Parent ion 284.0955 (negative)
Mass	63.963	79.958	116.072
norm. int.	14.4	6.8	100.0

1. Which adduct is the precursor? [M-H]-
2. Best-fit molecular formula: C13H19NO4S
3. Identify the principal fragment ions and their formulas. 116.072 C5H10NO2-, 79.958 O3S-, 63.963 O2S-
4. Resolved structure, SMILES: c1cc(CS(=O)(=O)N(CCC)CC(=O)O)ccc1C
5. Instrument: Bruker timsTOF Pro 2
6. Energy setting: 40 eV
7. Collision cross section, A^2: 166.6
